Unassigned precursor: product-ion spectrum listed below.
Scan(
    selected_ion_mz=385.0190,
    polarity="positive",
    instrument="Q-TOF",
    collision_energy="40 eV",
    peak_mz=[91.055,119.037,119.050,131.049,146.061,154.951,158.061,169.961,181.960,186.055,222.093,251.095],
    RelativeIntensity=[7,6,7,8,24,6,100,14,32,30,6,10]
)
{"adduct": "[M+H]+", "precursor_ion": "C18H14BrN2O3+", "diagnostic_ions": "91.055 = benzyl/tropylium", "formula": "C18H13BrN2O3", "rdbe": "13", "groups": "amide, benzene ring, aryl bromide", "smiles": "O=C(Nc1ccccc1Br)c1cc(-c2ccc3c(c2)CCO3)no1"}
